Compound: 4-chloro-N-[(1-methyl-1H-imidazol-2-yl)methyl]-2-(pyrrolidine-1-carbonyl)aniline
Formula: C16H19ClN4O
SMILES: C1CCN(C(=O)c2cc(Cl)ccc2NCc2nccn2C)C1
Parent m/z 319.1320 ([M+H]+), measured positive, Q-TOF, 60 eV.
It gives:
**Abundant (over 30%)** 95.0606
**Less abundant (5 to 30%)** 110.9999; 166.0061
**Low abundance (up to 5%)** 83.0606; 138.0117
